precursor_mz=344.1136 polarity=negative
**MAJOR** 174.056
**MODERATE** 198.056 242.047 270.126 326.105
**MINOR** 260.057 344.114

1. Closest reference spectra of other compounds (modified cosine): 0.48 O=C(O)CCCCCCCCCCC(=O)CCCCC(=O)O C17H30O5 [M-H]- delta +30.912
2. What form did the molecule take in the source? [M-H]-
3. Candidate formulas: C18H19NO6 (-1.0 ppm), C13H19F4NO5 (+2.7 ppm), C13H28ClNO3S2 (+2.8 ppm), C19H20FNO2S (+2.9 ppm), C19H15N5O2 (-4.9 ppm); 34 CHNOPSFCl formulas within 5 ppm
4. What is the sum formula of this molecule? C18H19NO6
5. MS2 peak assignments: 326.105 C18H16NO5-, 242.047 C13H8NO4-, 174.056 C10H8NO2-
6. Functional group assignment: ester, ketone, alcohol, benzene ring
7. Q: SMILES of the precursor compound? CC1=C(C(=O)OCC2CCCO2)C2(O)C(=O)c3ccccc3C2(O)N1
8. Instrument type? Orbitrap ID-X
9. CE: NCE 20
